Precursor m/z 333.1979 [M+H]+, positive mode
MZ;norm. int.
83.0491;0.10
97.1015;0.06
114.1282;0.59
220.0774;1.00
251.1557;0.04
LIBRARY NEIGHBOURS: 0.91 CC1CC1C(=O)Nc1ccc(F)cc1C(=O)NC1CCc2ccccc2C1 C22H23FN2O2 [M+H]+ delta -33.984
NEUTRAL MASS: 332.1900
FORMULA: C19H25FN2O2
SMILES: CC1CC1C(=O)Nc1ccc(F)cc1C(=O)NC1CCCCCC1
INSTRUMENT: Bruker timsTOF Pro 2
COLLISION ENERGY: 20 eV
CCS: 185.9
